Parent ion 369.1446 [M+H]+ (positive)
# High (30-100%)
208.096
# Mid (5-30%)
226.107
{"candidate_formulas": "C20H20N2O5 (+0.3 ppm), C21H16N6O (-3.4 ppm), C15H21ClF4N4 (-4.8 ppm); 52 CHNOPSFCl formulas within 5 ppm", "formula": "C20H20N2O5", "fragments": "208.096 C11H14NO3+", "rdbe": "12", "smiles": "COCCn1c(C)cc(C)c(C(=O)Nc2ccc3occc(=O)c3c2)c1=O", "instrument": "Orbitrap ID-X", "collision_energy": "NCE 20%"}
